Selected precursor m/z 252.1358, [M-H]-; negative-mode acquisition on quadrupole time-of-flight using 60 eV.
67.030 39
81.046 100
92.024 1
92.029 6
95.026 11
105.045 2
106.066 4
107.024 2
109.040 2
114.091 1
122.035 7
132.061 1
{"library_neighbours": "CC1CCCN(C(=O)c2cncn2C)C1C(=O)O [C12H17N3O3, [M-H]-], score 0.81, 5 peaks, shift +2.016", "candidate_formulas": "C12H19N3O3 (+1.7 ppm), C10H24NO4P (-4.8 ppm), C12H22ClF2N (+8.7 ppm); 9 CHNOPSFCl formulas within 10 ppm", "formula": "C12H19N3O3", "smiles": "Cn1cncc1C(=O)N(CC(=O)O)CC(C)(C)C"}
